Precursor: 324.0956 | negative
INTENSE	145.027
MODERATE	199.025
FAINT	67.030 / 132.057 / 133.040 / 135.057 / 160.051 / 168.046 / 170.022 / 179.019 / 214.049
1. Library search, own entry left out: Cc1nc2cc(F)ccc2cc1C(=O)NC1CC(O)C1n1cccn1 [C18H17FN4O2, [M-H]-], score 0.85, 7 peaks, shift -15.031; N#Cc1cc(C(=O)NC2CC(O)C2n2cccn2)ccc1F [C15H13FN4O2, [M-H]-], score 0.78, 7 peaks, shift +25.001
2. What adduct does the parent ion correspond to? [M-H]-
3. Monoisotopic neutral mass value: 325.1038
4. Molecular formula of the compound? C15H14F3N3O2
5. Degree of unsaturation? 9
6. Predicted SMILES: O=C(NC1CC(O)C1n1cccn1)c1ccccc1C(F)(F)F
7. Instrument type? Bruker timsTOF Pro 2
8. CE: 40 eV
9. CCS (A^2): 166.9
